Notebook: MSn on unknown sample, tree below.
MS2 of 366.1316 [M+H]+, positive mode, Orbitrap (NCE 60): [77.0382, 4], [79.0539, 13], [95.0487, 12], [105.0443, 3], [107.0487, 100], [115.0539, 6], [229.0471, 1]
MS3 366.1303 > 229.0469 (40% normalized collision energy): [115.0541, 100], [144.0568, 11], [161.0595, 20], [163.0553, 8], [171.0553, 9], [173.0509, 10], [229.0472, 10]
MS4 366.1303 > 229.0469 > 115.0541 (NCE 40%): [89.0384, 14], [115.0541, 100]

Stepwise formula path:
C19H19F3NO3+ -(C8H11NO)-> C11H8F3O2+ -(C2HF3O2)-> C9H7+
- Anyone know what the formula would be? C19H18F3NO3
- In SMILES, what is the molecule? CN(Cc1cccc(O)c1)C(=O)C1CC1c1ccccc1OC(F)(F)F
